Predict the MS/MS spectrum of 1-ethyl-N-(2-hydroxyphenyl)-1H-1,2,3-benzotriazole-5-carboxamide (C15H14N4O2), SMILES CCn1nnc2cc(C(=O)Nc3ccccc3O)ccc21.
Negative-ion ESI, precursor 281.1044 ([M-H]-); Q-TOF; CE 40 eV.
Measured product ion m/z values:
(134.025,100) (107.038,32) (118.030,15) (208.077,7) (90.035,6) (206.049,3) (209.073,3)
Collision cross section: 168.7
